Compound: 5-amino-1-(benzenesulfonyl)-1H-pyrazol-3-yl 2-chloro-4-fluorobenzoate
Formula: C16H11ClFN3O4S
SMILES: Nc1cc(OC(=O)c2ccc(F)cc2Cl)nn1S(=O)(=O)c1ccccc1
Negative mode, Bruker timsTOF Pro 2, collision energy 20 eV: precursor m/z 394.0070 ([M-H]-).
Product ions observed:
major: 141.002 [C6H5O2S-], 374.001 [C16H9ClN3O4S-] | moderate: 233.000, 167.002 | minor: 358.029 [C16H9FN3O4S-], 165.993
CCS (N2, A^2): 176.6
